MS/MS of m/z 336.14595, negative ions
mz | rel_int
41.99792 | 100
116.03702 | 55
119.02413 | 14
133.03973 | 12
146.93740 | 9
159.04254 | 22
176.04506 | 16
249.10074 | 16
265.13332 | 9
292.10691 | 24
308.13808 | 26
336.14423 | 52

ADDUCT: [M-H]-
NEUTRAL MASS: 337.1539
FORMULA: C18H19N5O2
PRECURSOR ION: C18H18N5O2-
GROUPS: amide; benzene ring
SMILES: CC(C)(C)c1ccc(Oc2nnnn2-c2ccc(C(N)=O)cc2)cc1
NAME: 4-[5-(4-tert-butylphenoxy)-1H-tetraazol-1-yl]benzamide
INSTRUMENT: Orbitrap ID-X
COLLISION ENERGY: NCE 20/30/60 merged
